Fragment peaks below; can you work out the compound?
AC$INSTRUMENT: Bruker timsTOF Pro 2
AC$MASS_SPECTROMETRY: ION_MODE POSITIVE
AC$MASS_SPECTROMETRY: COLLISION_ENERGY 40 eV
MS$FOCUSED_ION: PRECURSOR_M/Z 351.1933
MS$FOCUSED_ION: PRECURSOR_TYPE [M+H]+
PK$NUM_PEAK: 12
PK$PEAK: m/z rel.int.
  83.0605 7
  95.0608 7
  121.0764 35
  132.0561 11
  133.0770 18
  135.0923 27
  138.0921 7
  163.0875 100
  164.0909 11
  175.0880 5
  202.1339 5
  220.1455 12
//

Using [M+H]+, the arithmetic 351.1933 - 1.0073 gives 350.1860 Da for M.
At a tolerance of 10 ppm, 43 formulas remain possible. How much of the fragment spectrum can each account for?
C19H22N6O +1.5 ppm, 96%
C16H23FN6O2 -1.8 ppm, 96%
C17H27N4O2P -3.3 ppm, 96%
Equal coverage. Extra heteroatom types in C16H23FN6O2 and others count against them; C19H22N6O stands (+1.5 ppm, RDBE 12).
Taking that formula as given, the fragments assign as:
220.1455 C12H18N3O+, loss of C7H5N3
163.0875 C9H11N2O+, loss of C10H12N4
138.0921 C8H12NO+, loss of C11H11N5
135.0923 C8H11N2+, loss of C11H12N4O
133.0770 C8H9N2+, loss of C11H14N4O
132.0561 C7H6N3+, loss of C12H17N3O
121.0764 C7H9N2+, loss of C12H14N4O
The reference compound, Cn1ccnc1C1C(CNc2cccnc2C#N)CCC(=O)N1C1CC1, has the formula C19H22N6O.
